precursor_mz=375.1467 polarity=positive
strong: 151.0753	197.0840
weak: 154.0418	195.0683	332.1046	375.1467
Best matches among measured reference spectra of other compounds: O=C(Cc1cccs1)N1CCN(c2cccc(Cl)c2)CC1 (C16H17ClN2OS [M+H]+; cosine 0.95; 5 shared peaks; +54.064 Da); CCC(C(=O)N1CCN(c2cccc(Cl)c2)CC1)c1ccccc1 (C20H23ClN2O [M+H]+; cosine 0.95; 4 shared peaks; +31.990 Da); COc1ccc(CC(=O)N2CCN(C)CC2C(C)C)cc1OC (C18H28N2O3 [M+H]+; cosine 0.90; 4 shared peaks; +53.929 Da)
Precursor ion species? [M+H]+
Calculate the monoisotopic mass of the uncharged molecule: 374.1397
MolecularFormula: C20H23ClN2O3
Which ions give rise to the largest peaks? 197.0840 C10H14ClN2+; 151.0753 C9H11O2+
The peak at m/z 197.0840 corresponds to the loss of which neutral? C10H10O3
What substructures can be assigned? amide; methoxy; aniline nitrogen; benzene ring; piperazine; aryl chloride
Best-matching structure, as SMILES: COc1ccc(CC(=O)N2CCN(c3ccc(Cl)cc3)CC2)cc1OC
MS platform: Orbitrap ID-X
Which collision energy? NCE 30
